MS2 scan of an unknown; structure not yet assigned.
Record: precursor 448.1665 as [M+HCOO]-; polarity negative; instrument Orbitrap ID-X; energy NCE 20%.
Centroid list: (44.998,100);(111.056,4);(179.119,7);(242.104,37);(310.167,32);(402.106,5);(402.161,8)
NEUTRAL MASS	403.1678
PRECURSOR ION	C20H26N5O5S-
FRAGMENTS	402.161 C19H24N5O3S-, 310.167 C17H20N5O-
NEUTRAL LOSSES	CH2O2 (formic acid from the adduct) to 402.161
FORMULA	C19H25N5O3S
RDBE	10
GROUPS	amide, benzene ring
SMILES	c1(-c2ccccc2)nnn(C(C)C(=O)N2CCS(=O)(=O)C3(CCCCC3)C2)n1
